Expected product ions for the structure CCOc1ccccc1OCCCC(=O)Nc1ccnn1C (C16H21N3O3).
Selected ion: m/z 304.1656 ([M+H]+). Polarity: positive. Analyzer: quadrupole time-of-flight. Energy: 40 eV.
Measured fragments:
	69.0339;3 C4H5O+
	81.0449;5 C4H5N2+
	83.0475;4 C5H7O+
	96.0559;18 C4H6N3+
	98.0716;100 C4H8N3+
	123.0445;2 C7H7O2+
	124.0510;21 C5H6N3O+
	138.1035;2 C7H12N3+
	166.0978;17 C8H12N3O+
